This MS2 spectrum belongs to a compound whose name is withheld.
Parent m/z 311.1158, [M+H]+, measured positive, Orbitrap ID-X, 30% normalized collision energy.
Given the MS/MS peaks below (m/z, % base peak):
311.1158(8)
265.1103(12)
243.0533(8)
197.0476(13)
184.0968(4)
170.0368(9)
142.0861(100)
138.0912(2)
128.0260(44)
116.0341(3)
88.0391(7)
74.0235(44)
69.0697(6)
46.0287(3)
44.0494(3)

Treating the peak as [M+H]+ leaves a neutral of 311.1158 - 1.0073 = 310.1085 Da.
22 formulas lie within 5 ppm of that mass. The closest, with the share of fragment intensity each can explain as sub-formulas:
C15H19ClN2O3 +0.3 ppm, 100%
C14H19N2O4P +0.9 ppm, 100%
C11H20FN2O5P -2.8 ppm, 87%
Although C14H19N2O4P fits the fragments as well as C15H19ClN2O3 does, the formula is C15H19ClN2O3 (+0.3 ppm, RDBE 7).
How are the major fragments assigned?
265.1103 C14H18ClN2O+, loss of formic acid (or H2O + CO) (CH2O2)
243.0533 C10H12ClN2O3+, loss of C5H8
197.0476 C9H10ClN2O+, loss of C6H10O2
170.0368 C8H9ClNO+, loss of C7H11NO2
142.0861 C7H12NO2+, loss of C8H8ClNO
128.0260 C6H7ClN+, loss of C9H13NO3
74.0235 C2H4NO2+, loss of C13H16ClNO
This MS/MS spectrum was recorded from O=C(CC(NC1CCCC1)C(=O)O)Nc1cccc(Cl)c1, which has the formula C15H19ClN2O3.
